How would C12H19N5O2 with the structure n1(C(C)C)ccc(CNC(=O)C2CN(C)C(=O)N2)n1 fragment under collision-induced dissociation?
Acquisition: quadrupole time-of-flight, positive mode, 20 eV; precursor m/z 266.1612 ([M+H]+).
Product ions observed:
223.1194 / 100 [C10H15N4O2+],
123.0920 / 55 [C7H11N2+],
181.0725 / 11 [C7H9N4O2+],
81.0453 / 9 [C4H5N2+],
166.0980 / 5 [C8H12N3O+],
266.1612 / 5 [C12H20N5O2+]
